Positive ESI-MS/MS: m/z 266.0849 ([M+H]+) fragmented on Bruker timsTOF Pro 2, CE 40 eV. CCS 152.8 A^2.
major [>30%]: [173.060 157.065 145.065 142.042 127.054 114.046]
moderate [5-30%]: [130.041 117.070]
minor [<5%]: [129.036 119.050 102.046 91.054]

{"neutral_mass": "265.0773", "precursor_ion": "C13H16NO3S+", "fragments": "157.065 C11H9O+, 145.065 C10H9O+, 142.042 C10H6O+, 127.054 C10H7+, 114.046 C9H6+", "formula": "C13H15NO3S", "rdbe": "7", "groups": "methoxy; sulfonamide; benzene ring", "name": "4-methoxy-N,N-dimethylnaphthalene-1-sulfonamide", "smiles": "COc1ccc(S(=O)(=O)N(C)C)c2ccccc12"}
